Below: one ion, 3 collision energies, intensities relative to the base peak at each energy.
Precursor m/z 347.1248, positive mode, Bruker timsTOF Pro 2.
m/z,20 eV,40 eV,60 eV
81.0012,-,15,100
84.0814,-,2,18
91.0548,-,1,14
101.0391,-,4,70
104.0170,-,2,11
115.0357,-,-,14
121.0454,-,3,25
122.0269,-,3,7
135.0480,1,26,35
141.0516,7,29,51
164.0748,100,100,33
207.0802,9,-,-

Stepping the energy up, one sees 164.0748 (C6H14NO2S+) lose its lead to 81.0012 (CH5O2S+).
ADDUCT	[M+H]+
FRAGMENTS	164.0748 C6H14NO2S+, 141.0516 C8H7F2+, 135.0480 C5H11O2S+, 121.0454 C8H6F+, 115.0357 C6H5F2+, 104.0170 C3H6NOS+, 101.0391 C8H5+, 84.0814 C5H10N+
FORMULA	C15H20F2N2O3S
SMILES	CC1CN(C(=O)NC(C)c2cccc(F)c2F)CCS(=O)(=O)C1
